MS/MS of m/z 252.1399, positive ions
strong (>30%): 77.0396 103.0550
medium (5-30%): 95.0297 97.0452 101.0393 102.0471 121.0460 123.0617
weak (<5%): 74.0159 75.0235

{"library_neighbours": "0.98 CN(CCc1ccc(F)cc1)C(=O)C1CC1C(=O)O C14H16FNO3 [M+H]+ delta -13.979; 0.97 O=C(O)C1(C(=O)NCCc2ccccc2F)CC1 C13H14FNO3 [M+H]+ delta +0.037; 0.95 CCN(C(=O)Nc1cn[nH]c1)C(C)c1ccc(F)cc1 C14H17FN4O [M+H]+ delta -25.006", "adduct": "[M+H]+", "formula": "C14H18FNO2", "groups": "amide, benzene ring, aryl fluoride", "smiles": "c1cc(F)ccc1C(C)NC(=O)C1CCOCC1", "instrument": "Bruker timsTOF Pro 2", "collision_energy": "60 eV", "ccs": "158.4"}
